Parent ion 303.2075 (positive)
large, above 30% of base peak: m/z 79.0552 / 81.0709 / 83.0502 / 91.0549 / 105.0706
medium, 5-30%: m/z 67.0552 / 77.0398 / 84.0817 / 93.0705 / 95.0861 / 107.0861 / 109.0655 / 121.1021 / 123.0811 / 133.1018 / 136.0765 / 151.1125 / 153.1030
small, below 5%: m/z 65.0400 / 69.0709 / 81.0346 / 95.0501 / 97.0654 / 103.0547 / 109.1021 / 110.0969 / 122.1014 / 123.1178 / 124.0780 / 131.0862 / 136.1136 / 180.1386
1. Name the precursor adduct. [M+H]+
2. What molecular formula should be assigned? C18H26N2O2
3. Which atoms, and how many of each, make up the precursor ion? C18H27N2O2+
4. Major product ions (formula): 105.0706 C8H9+, 83.0502 C5H7O+, 79.0552 C6H7+
5. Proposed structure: C1CCc2c(CNC3C4CCOC4C34CCCC4)noc2C1
6. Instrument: Bruker timsTOF Pro 2
7. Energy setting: 40 eV
8. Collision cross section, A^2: 176.8
